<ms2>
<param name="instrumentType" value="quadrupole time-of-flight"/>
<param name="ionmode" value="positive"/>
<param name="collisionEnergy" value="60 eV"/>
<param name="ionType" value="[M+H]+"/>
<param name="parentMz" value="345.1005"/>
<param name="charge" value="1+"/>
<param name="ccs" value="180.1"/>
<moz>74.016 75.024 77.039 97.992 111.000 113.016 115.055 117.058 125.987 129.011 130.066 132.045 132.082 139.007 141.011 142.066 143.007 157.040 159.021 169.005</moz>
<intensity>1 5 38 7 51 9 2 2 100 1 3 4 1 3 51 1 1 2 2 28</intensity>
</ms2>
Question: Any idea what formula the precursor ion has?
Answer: C18H18ClN2O3+
Question: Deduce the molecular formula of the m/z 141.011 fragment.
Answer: C7H6ClO+
Question: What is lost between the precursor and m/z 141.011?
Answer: C11H12N2O2
Question: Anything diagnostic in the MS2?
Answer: 77.039 = phenyl
Question: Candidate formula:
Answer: C18H17ClN2O3
Question: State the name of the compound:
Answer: 1-(3-chloro-5-methoxybenzoyl)-1,2,3,4-tetrahydroquinoline-5-carboxamide
Question: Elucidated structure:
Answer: COc1cc(Cl)cc(C(=O)N2CCCc3c(C(N)=O)cccc32)c1
